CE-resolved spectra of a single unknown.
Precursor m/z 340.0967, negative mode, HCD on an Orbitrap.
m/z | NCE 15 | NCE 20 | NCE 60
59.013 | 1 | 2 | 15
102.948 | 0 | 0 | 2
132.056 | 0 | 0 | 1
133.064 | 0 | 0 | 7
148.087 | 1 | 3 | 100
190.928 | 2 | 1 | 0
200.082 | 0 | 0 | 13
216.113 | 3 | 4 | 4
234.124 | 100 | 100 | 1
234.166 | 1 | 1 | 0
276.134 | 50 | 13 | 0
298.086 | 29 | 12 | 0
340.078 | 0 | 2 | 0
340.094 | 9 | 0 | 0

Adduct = [M-H]-
Fragments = 298.086 C12H16N3O4S-; 276.134 C14H18N3O3-; 59.013 C2H3O2-
Formula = C14H19N3O5S
Smiles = CC(=O)OC(C)(C)C(=O)Nc1ccc2c(c1)N(C)S(=O)(=O)N2C
